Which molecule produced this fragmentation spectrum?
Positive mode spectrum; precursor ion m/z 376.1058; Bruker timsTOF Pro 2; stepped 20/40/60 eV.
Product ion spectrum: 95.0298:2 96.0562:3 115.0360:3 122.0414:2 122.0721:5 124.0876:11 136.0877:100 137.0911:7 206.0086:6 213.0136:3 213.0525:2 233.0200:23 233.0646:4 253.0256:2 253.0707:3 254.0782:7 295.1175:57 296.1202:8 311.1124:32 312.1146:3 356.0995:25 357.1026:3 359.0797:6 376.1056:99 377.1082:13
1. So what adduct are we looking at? [M+H]+
2. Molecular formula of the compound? C14H16F3N5O2S
3. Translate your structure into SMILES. Cc1nnc(CNc2ccc(S(N)(=O)=O)cc2C(F)(F)F)n1C1CC1
